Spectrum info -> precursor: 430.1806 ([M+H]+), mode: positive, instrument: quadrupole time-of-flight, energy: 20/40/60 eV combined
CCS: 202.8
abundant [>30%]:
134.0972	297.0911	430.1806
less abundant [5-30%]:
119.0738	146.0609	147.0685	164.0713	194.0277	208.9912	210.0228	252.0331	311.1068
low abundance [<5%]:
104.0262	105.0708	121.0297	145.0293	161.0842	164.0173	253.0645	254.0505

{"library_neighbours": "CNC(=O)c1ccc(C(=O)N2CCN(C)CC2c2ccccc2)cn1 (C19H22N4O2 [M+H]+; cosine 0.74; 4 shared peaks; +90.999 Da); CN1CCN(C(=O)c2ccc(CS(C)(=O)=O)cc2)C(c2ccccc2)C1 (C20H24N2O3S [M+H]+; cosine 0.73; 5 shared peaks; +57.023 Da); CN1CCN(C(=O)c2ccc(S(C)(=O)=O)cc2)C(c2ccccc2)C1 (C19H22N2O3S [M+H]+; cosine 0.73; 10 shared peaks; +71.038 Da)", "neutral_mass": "429.1722", "formula": "C22H27N3O4S", "precursor_ion": "C22H28N3O4S+", "fragments": "252.0331 C11H10NO4S+, 194.0277 C9H8NO2S+, 147.0685 C9H9NO+, 146.0609 C9H8NO+, 134.0972 C9H12N+", "groups": "amide, sulfone, tertiary amine, benzene ring, piperazine", "smiles": "CN1CCN(C(=O)c2ccc(S(=O)(=O)CC(=O)N(C)C)cc2)C(c2ccccc2)C1"}
